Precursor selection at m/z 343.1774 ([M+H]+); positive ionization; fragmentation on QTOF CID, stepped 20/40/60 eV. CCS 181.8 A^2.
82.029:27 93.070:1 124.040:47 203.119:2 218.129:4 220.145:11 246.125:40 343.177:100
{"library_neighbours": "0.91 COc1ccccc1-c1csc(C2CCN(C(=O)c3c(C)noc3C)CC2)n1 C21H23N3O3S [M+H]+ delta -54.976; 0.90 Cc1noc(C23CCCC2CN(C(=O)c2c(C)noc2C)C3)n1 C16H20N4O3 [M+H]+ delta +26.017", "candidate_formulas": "C17H27ClN2O3 (-2.6 ppm), C18H22N4O3 (+2.7 ppm), C18H25ClF2N2 (+7.9 ppm); 47 CHNOPSFCl formulas within 10 ppm", "formula": "C18H22N4O3", "fragments": "246.125 C13H16N3O2+; 220.145 C12H18N3O+; 218.129 C12H16N3O+; 124.040 C6H6NO2+; 82.029 C4H4NO+", "smiles": "Cc1noc(C)c1C(=O)N1CC2CCCC2(c2nnc(C3CC3)o2)C1"}
